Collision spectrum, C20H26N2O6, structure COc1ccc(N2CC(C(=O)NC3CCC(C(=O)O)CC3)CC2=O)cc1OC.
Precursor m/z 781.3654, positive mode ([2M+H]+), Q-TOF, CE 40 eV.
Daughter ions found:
166.0876	12	C9H12NO2+
226.1087	3	C11H16NO4+
345.1808	3	C19H25N2O4+
373.1764	7	C20H25N2O5+
391.1877	100	C20H27N2O6+
CCS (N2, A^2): 277.0
